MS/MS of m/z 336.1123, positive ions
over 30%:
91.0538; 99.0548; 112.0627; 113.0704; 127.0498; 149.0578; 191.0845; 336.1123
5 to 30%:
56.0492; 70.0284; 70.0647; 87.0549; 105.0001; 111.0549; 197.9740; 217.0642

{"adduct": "[M+H]+", "neutral_mass": "335.1052", "candidate_formulas": "C14H17N5O3S (-0.6 ppm), C13H19ClFN3O4 (+0.6 ppm), C14H23ClNO4P (-0.9 ppm), C9H24Cl2N5O2P (+1.7 ppm); 36 CHNOPSFCl formulas within 5 ppm", "formula": "C14H17N5O3S", "smiles": "O=C(c1ccc2nccn2n1)N1CCN(S(=O)(=O)C2CC2)CC1", "instrument": "Orbitrap ID-X", "collision_energy": "NCE 45"}
